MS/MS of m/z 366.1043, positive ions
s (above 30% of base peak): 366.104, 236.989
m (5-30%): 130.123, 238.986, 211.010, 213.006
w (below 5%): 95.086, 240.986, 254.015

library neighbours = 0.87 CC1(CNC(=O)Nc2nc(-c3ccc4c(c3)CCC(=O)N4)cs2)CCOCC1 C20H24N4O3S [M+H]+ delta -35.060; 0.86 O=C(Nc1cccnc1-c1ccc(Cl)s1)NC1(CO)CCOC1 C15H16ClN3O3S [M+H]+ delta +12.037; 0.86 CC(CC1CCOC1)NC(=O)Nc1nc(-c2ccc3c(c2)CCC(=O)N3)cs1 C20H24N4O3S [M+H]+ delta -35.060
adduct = [M+H]+
candidate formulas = C17H20ClN3O2S (+1.5 ppm), C10H22F2N3O5PS (-4.3 ppm), C18H12F5N3 (+5.2 ppm); 116 CHNOPSFCl formulas within 10 ppm
formula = C17H20ClN3O2S
fragments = 236.989 C10H6ClN2OS+; 211.010 C9H8ClN2S+; 130.123 C7H16NO+
groups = alcohol, urea, pyridine, thiophene, aryl chloride
smiles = O=C(Nc1cccnc1-c1ccc(Cl)s1)NC1CCC(CO)CC1
instrument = Bruker timsTOF Pro 2
collision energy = 20 eV
ccs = 190.5
